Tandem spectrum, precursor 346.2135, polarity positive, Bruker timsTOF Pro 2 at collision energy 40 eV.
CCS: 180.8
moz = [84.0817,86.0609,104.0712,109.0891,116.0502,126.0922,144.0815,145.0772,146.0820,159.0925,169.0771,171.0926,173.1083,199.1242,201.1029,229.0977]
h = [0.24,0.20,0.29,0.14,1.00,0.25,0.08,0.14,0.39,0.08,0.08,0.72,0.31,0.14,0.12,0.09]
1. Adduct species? [M+H]+
2. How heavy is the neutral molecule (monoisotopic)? 345.2052
3. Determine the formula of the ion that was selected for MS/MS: C19H28N3O3+
4. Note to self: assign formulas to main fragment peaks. 171.0926 C11H11N2+, 146.0820 C6H12NO3+, 116.0502 C8H6N+
5. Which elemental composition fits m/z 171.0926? C11H11N2+
6. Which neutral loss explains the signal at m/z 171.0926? C8H17NO3
7. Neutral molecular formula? C19H27N3O3
8. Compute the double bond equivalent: 8
9. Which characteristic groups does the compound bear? amide; tertiary amine; nitrile; benzene ring; morpholine
10. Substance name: 2-({4-[(2-cyanophenyl)methyl]-6,6-dimethylmorpholin-2-yl}methoxy)-N,N-dimethylacetamide
11. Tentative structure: C1C(COCC(=O)N(C)C)OC(C)(C)CN1Cc1ccccc1C#N
